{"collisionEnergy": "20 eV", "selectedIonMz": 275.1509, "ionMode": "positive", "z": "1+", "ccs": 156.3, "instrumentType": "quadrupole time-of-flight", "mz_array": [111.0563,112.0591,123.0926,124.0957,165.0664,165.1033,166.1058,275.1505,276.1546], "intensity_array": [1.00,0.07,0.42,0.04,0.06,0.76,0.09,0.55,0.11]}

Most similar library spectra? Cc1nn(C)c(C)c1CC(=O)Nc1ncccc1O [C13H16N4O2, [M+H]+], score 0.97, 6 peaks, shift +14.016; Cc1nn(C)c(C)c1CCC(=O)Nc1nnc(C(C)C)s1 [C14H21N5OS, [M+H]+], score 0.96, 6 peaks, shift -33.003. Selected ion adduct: [M+H]+. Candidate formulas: C9H21F3N4S (-1.0 ppm), C6H20ClFN8O (+1.3 ppm), C14H18N4O2 (+2.4 ppm), C12H23N2O3P (-3.7 ppm), C11H22ClF3N2 (+4.6 ppm); 13 CHNOPSFCl formulas within 10 ppm. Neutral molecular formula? C14H18N4O2. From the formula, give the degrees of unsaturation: 8. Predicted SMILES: Cc1nn(C)c(C)c1CCC(=O)Nc1ncccc1O.
